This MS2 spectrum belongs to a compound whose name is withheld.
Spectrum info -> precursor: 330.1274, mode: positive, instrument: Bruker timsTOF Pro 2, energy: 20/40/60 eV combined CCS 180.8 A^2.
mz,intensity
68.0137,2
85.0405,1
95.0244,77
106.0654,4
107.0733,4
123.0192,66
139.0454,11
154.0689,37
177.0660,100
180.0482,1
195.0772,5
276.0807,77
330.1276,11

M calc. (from [M+H]+): 330.1274 - 1.0073 = 329.1201 Da
Candidates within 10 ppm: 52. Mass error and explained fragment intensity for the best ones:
C8H21FN7O2PS +0.7 ppm, 82%
C17H19N3O2S +1.0 ppm, 98%
C14H20FN3O3S -2.5 ppm, 80%
C14H17F2N3O4 +4.3 ppm, 67%
C13H19N3O7 -6.6 ppm, 67%
C17H19N3O2S explains the most fragment signal, so it is taken as the formula (+1.0 ppm, 10 rings plus double bonds).
Fragment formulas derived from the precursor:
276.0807 C13H14N3O2S+, loss of C4H6
177.0660 C9H9N2O2+, loss of C8H11NS
154.0689 C8H12NS+, loss of C9H8N2O2
123.0192 C5H3N2O2+, loss of C12H17NS
95.0244 C4H3N2O+, loss of C13H17NOS
Fragment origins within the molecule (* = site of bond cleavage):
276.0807 *Oc1cnc(C(=O)N(C)c2cccc(SC)c2)cn1
177.0660 *C(=O)c1cnc(OCC2CC2)cn1
154.0689 *N(C)c1cccc(SC)c1
123.0192 *Oc1cnc(C(*)=O)cn1
Which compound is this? 5-(cyclopropylmethoxy)-N-methyl-N-[3-(methylsulfanyl)phenyl]pyrazine-2-carboxamide, C17H19N3O2S, SMILES c1c(SC)cccc1N(C)C(=O)c1cnc(OCC2CC2)cn1.
